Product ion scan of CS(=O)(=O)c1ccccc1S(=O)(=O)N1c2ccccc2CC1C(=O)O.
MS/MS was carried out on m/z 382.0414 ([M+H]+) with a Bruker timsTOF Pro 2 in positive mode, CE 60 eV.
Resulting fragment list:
strong (>30%): 118.066 117.058
medium (5-30%): 193.087 192.082 191.042 165.071 160.077 156.080
weak (<5%): 193.092 181.064
